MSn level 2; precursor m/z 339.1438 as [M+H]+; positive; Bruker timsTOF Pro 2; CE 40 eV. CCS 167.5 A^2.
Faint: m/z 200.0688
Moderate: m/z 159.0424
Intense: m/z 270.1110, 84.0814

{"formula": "C16H17F3N4O", "rdbe": "9", "groups": "amide; benzene ring; pyrrolidine; trifluoromethyl", "smiles": "O=C(Cc1ccc(C(F)(F)F)cc1)N1CCCC1Cn1ccnn1"}
